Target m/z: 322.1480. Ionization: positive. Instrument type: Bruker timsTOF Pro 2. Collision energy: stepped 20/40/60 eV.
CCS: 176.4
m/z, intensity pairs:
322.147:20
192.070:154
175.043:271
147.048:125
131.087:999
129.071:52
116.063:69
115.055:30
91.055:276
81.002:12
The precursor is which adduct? [M+H]+
Give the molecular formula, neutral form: C17H23NO3S
What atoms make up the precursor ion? C17H24NO3S+
Structurally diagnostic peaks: 91.055 = benzyl/tropylium
Structure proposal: CC1CC(NC(=O)CC2(CS(C)(=O)=O)CC2)c2ccccc21
